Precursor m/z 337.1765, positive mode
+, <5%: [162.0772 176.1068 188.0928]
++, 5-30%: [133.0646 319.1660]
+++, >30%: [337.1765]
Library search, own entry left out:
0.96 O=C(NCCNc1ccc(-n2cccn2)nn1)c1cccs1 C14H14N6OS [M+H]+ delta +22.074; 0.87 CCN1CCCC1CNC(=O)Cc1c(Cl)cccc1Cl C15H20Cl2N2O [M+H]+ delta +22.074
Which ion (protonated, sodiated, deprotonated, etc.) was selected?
[M+H]+
Formula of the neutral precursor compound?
C18H20N6O
SMILES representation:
c1c(NCCNC(=O)c2ccc(CC)cc2)ncnc1-n1cccn1
MS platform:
Orbitrap ID-X
Collision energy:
NCE 15%
